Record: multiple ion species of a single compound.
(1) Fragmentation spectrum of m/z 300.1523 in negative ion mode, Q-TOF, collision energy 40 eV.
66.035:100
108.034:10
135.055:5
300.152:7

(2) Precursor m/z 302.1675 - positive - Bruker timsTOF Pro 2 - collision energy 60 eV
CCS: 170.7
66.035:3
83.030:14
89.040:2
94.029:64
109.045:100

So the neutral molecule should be 301.1596 from 300.1523 as [M-H]-; 301.1602 from 302.1675 as [M+H]+.
1. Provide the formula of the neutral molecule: C17H20FN3O
2. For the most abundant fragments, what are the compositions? from the [M-H]- precursor, 135.055 C7H7N2O-, 108.034 C5H4N2O-, 66.035 C4H4N-
3. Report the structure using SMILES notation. O=C(NC1CCN(Cc2ccc(F)cc2)CC1)c1cc[nH]c1
4. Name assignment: N-{1-[(4-fluorophenyl)methyl]piperidin-4-yl}-1H-pyrrole-3-carboxamide
